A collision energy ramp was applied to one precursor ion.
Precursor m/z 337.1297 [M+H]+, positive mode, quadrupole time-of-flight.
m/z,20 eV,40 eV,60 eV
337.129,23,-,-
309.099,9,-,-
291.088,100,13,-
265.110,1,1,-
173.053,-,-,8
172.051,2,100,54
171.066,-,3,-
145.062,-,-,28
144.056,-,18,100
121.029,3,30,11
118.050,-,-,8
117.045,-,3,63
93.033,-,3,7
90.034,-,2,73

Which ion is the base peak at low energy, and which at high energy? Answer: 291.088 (C16H11N4O2+) and 144.056 (C8H6N3+), respectively.
FRAGMENTS	291.088 C16H11N4O2+, 172.051 C9H6N3O+, 144.056 C8H6N3+, 121.029 C7H5O2+, 90.034 C6H4N+
FORMULA	C18H16N4O3
SMILES	CCOC(=O)c1ccc(NC(=O)c2cccc(-n3cncn3)c2)cc1
